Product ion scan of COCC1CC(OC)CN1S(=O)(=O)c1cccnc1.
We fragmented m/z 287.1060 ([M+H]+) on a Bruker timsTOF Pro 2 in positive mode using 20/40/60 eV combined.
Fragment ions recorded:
mz,intensity
113.0843,100
287.1065,67
144.1028,59
255.0804,49
223.0547,32
80.0503,31
98.0608,23
112.0766,21
79.0421,20
78.0348,17
144.0121,9
68.0504,6
